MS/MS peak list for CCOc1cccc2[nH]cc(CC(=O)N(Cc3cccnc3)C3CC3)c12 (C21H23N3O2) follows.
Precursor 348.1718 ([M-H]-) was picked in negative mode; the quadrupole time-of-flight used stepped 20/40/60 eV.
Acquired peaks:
strong (>30%): 132.046 144.045 227.083 319.133 348.172
medium (5-30%): 131.037 158.062 171.033
CCS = 181.4
